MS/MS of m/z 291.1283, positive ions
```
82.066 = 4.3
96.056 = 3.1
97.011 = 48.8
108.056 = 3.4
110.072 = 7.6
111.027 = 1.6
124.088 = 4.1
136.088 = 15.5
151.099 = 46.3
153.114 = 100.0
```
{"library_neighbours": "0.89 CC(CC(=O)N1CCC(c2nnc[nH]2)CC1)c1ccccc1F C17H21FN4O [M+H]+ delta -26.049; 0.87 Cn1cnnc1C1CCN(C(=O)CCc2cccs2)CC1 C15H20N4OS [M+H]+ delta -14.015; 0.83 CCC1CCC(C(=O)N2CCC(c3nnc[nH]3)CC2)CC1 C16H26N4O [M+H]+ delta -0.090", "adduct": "[M+H]+", "formula": "C14H18N4OS", "fragments": "153.114 C7H13N4+; 151.099 C7H11N4+; 136.088 C7H10N3+; 124.088 C6H10N3+; 110.072 C5H8N3+; 108.056 C5H6N3+; 97.011 C5H5S+; 82.066 C5H8N+", "smiles": "O=C(CCc1cccs1)N1CCC(c2nnc[nH]2)CC1", "instrument": "Bruker timsTOF Pro 2", "collision_energy": "40 eV", "ccs": "166.8"}
